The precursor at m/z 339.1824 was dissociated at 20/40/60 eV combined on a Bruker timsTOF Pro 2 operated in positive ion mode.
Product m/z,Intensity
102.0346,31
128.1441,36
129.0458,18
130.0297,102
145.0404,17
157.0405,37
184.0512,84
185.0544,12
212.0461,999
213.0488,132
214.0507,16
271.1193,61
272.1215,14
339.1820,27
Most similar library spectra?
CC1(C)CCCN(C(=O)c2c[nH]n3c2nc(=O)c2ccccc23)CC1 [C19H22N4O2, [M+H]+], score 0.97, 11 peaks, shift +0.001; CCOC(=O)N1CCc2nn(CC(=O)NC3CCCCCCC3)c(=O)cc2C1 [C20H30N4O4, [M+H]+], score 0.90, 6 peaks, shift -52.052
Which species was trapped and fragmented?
[M+H]+
Calc. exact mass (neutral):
338.1743
Formula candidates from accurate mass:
C13H28Cl2N6 (-0.4 ppm), C16H23FN4O3 (-0.9 ppm), C19H22N4O2 (+2.5 ppm); 38 CHNOPSFCl formulas within 10 ppm
Identify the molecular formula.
C19H22N4O2
Formula, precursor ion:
C19H23N4O2+
Peak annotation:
271.1193 C14H15N4O2+; 212.0461 C11H6N3O2+; 184.0512 C10H6N3O+; 128.1441 C8H18N+
Double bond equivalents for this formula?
11
Name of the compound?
N-[(2-methylcyclopropyl)methyl]-5-oxo-N-(propan-2-yl)-1H,5H-pyrazolo[1,5-a]quinazoline-3-carboxamide
Tentative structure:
CC1CC1CN(C(=O)c1c[nH]n2c1nc(=O)c1ccccc12)C(C)C
